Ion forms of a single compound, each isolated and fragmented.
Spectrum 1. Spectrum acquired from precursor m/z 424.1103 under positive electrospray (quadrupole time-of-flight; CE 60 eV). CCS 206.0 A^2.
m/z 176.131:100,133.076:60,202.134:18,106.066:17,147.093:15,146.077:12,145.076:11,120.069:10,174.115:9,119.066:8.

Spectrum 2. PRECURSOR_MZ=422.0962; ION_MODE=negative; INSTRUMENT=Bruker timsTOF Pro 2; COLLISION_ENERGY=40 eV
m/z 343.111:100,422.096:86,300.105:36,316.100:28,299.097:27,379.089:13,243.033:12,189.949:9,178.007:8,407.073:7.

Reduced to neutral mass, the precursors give 423.1030 from 424.1103 as [M+H]+, 423.1035 from 422.0962 as [M-H]-.
So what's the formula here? C19H22ClN3O4S
Label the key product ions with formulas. from the [M+H]+ precursor, 202.134 C12H16N3+, 176.131 C11H16N2+, 145.076 C9H9N2+, 133.076 C8H9N2+, 120.069 C7H8N2+
Predicted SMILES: COc1ccc(S(=O)(=O)Nc2ccc(N3CCCCC3)cc2C(N)=O)cc1Cl
